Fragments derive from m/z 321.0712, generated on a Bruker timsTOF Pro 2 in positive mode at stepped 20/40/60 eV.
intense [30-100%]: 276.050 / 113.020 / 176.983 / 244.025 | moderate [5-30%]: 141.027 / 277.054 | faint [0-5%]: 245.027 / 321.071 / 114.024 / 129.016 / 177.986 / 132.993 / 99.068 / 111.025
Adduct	[M+H]+
Formula	C12H14F2N2O4S
Fragments	276.050 C11H12F2NO3S+, 176.983 C6H3F2O2S+, 113.020 C6H3F2+
Smiles	COC1CC(C(N)=O)N(S(=O)(=O)c2cccc(F)c2F)C1
Name	(2S,4S)-1-(2,3-difluorobenzenesulfonyl)-4-methoxypyrrolidine-2-carboxamide
